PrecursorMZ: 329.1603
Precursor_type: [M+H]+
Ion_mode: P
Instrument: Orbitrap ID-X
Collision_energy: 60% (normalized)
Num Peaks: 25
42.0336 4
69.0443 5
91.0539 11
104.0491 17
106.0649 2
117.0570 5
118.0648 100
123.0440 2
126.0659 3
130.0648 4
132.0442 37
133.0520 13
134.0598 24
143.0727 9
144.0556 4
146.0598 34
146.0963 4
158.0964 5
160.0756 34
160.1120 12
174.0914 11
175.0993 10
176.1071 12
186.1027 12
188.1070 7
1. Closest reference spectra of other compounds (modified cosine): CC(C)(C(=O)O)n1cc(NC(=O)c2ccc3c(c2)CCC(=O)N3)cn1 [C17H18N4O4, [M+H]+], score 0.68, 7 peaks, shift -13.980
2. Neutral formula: C17H20N4O3
3. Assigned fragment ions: 160.0756 C10H10NO+; 146.0598 C9H8NO+; 134.0598 C8H8NO+; 132.0442 C8H6NO+; 118.0648 C8H8N+
4. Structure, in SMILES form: Cc1noc(CNC(=O)COc2cccc3c2ccn3C(C)C)n1
